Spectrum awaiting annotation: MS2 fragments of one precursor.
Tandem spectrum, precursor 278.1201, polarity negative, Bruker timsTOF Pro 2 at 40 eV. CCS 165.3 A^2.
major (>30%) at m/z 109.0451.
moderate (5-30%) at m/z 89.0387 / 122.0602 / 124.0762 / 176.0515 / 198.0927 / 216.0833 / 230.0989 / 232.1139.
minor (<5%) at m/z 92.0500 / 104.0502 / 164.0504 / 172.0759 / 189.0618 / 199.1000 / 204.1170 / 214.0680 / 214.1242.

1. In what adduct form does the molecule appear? [M-H]-
2. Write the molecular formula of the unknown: C15H18FNO3
3. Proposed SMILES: Cc1cc(F)cc(C(=O)N2CCCC(C)C2C(=O)O)c1
